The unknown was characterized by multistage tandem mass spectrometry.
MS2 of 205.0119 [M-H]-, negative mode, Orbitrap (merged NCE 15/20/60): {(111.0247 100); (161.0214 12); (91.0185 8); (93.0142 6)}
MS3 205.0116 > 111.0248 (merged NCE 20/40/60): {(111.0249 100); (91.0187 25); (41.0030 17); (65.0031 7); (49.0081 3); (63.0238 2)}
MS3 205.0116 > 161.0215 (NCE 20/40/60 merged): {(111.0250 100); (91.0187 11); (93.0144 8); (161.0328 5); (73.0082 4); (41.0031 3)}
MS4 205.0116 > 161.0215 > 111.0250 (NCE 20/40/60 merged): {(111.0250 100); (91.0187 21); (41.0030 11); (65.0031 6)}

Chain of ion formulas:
C8H4F3O3- -(C2F2O2)-> C6H4FO-
C8H4F3O3- -(CO2)-> C7H4F3O- -(CF2)-> C6H4FO-
Determine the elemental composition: C8H5F3O3
SMILES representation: O=C(O)c1c(F)cccc1OC(F)F
Substance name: 2-(difluoromethoxy)-6-fluorobenzoic acid
